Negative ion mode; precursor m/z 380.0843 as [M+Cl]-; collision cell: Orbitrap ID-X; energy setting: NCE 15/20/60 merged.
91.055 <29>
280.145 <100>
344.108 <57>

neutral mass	345.1147
candidate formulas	C17H19N3O3S (+0.5 ppm), C20H15F4N (+2.4 ppm), C13H23F3NO2PS (+2.8 ppm), C12H20ClN7OS (+3.0 ppm); 37 CHNOPSFCl formulas within 5 ppm
formula	C17H19N3O3S
fragments	344.108 C17H18N3O3S-; 280.145 C17H18N3O-; 91.055 C7H7-
smiles	c1(CC(=O)Nc2cc3c(cc2C)N(C)S(=O)(=O)N3C)ccccc1
